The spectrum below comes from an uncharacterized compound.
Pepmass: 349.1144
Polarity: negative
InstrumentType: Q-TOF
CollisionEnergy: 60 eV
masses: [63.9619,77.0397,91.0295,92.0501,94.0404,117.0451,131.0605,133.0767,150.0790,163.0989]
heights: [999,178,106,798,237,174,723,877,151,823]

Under [M-H]-, neutral M equals 349.1144 + 1.0073 = 350.1217 Da.
92 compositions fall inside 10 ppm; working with C16H19FN4O2S (+1.1 ppm; RDBE 9).
So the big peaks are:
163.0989 C8H11N4-, loss of C8H7FO2S
133.0767 C8H9N2-, loss of C8H9FN2O2S
131.0605 C8H7N2-, loss of C8H11FN2O2S
117.0451 C7H5N2-, loss of C9H13FN2O2S
94.0404 C4H4N3-, loss of C12H14FNO2S
91.0295 C5H3N2-, loss of C11H15FN2O2S
77.0397 C6H5-, loss of C10H13FN4O2S
63.9619 O2S-, loss of C16H18FN4
Proposed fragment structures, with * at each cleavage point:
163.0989 *Nc1ccc(C2CCCN2)nn1
94.0404 *Nc1ccc(*)nn1
Correct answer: Cc1ccc(CS(=O)(=O)Nc2ccc(C3CCCN3)nn2)c(F)c1 with formula C16H19FN4O2S
